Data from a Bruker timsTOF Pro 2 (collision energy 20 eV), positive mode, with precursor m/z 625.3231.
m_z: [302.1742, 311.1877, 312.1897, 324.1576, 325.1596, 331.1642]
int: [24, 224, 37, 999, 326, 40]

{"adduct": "[2M+Na]+", "formula": "C18H23NO3", "fragments": "324.1576 C18H23NNaO3+"}
